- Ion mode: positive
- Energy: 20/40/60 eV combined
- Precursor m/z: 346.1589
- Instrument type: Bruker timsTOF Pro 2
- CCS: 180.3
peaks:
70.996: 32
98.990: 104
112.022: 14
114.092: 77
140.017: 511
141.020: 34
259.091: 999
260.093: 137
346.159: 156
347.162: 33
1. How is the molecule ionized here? [M+H]+
2. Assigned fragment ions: 259.091 C14H15N2OS+; 140.017 C6H6NOS+; 114.092 C6H12NO+
3. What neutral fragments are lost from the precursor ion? C4H9NO (morpholine) to 259.091
4. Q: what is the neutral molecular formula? C18H23N3O2S
5. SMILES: Cc1nc(C(=O)N(CCN2CCOCC2)c2ccccc2)c(C)s1
6. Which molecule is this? 2,5-dimethyl-N-[2-(morpholin-4-yl)ethyl]-N-phenyl-1,3-thiazole-4-carboxamide
